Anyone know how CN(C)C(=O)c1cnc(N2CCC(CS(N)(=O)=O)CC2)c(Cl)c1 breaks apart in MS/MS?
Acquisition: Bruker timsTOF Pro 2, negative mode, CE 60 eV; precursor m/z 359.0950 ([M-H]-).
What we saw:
Peak	ProductMz	INTENSITY	assignment
1	61.970	4	NOS-
2	63.962	8	O2S-
3	78.974	40	HNO2S-
4	79.981	100	H2NO2S-
5	90.022	2
6	118.017	7
7	162.069	4
CCS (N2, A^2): 192.2
